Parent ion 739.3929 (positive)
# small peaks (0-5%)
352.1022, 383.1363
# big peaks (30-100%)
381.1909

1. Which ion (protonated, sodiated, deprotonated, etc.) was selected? [2M+Na]+
2. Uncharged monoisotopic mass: 358.2005
3. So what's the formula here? C19H26N4O3
4. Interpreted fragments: 381.1909 C19H26N4NaO3+
5. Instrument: Bruker timsTOF Pro 2
6. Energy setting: 20 eV
7. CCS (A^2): 263.1
